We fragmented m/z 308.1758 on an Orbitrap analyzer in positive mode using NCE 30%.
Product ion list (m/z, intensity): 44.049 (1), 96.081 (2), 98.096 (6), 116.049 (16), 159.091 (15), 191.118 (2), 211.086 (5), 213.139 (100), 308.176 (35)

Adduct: [M+H]+
Neutral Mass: 307.1685
Precursor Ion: C19H22N3O+
Fragments: 213.139 C14H17N2+, 159.091 C10H11N2+, 116.049 C8H6N+
Formula: C19H21N3O
Rdbe: 11
Groups: tertiary amine; nitrile; benzene ring; pyridine; piperidine
Smiles: N#Cc1ccc(CN2CCCC(COc3ccncc3)C2)cc1
